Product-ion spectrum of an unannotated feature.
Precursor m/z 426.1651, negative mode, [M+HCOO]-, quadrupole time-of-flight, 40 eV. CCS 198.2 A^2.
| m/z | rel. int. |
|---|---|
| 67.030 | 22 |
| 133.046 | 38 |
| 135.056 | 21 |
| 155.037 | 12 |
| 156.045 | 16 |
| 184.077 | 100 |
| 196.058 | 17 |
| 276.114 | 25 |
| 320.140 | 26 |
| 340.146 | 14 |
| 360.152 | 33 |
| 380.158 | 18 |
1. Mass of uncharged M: 381.1664
2. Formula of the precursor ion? C20H23F3N3O4-
3. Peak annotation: 380.158 C19H21F3N3O2-, 360.152 C19H20F2N3O2-, 320.140 C19H18N3O2-, 196.058 C10H8F2NO-, 184.077 C12H10NO-, 135.056 C7H7N2O-, 133.046 C9H6F-, 67.030 C3H3N2-
4. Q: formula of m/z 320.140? C19H18N3O2-
5. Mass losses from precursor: CH2O2 (formic acid from the adduct) to 380.158
6. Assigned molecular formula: C19H22F3N3O2
7. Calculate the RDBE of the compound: 9
8. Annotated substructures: amide; alcohol; benzene ring; imidazole; trifluoromethyl
9. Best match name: rac-N-[(1R,2R)-2-hydroxy-4-[(1H-imidazol-1-yl)methyl]cyclopentyl]-3-[2-(trifluoromethyl)phenyl]propanamide
10. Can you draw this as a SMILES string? O=C(CCc1ccccc1C(F)(F)F)NC1CC(Cn2ccnc2)CC1O
